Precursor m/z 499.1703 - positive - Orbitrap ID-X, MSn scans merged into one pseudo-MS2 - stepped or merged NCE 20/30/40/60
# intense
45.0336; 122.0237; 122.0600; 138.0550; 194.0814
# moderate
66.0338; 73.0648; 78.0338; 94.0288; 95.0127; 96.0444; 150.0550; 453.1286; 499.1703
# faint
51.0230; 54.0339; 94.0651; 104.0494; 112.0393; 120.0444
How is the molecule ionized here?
[M+H]+
Formulas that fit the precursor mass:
C24H21F3N6O3 (+0.6 ppm), C21H25ClF6N4O (+1.8 ppm), C16H33F2N2O9PS (+3.6 ppm), C21H27F5N2O4S (+3.7 ppm); 216 CHNOPSFCl formulas within 5 ppm
Neutral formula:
C24H21F3N6O3
Proposed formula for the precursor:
C24H22F3N6O3+
Peak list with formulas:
194.0814 C10H12NO3+, 138.0550 C7H8NO2+, 122.0600 C7H8NO+, 122.0237 C6H4NO2+, 45.0336 C2H5O+
Q: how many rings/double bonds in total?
16
Translate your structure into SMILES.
CCOCCn1cc(C(=O)Nc2ccc(-n3nc(-c4cccnc4)cc3C(F)(F)F)cn2)ccc1=O
